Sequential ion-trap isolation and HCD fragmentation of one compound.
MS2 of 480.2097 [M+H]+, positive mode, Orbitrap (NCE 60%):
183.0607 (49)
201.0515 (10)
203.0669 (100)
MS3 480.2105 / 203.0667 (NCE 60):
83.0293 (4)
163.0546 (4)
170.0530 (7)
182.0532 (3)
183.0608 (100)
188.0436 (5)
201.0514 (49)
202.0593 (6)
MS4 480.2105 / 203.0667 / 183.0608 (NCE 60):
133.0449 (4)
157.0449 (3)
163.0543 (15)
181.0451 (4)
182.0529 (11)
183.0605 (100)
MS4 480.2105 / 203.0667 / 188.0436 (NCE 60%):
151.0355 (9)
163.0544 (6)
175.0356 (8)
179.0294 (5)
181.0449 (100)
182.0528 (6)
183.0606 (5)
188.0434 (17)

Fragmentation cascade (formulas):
C27H28F2N3O3+, minus C14H19N3O3 gives C13H9F2+, minus FH gives C13H8F+
C27H28F2N3O3+, minus C14H19N3O3 gives C13H9F2+, minus CH3 gives C12H6F2+
Formula	C27H27F2N3O3
Smiles	O=C(O)C(Cc1ccccc1)NC(=O)N1CCN(C(c2ccc(F)cc2)c2ccc(F)cc2)CC1
